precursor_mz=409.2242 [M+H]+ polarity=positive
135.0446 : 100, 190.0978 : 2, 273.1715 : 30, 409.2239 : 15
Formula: C23H28N4O3
Fragments: 273.1715 C15H21N4O+; 135.0446 C8H7O2+
Smiles: O=C(C1CCN(c2ncccn2)CC1)N(Cc1ccc2c(c1)OCO2)C1CCCC1
Instrument: Bruker timsTOF Pro 2
Collision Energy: 20 eV
Ccs: 190.0
